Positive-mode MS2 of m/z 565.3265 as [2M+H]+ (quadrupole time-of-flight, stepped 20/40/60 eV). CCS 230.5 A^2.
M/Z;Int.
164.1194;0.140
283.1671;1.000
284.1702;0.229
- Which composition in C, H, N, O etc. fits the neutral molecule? C15H18N6
- Any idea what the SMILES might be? c1cnc(NC2CCc3nnc(C(C)C)n3C2)c(C#N)c1
- Annotated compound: 2-{[3-(propan-2-yl)-5H,6H,7H,8H-[1,2,4]triazolo[4,3-a]pyridin-6-yl]amino}pyridine-3-carbonitrile
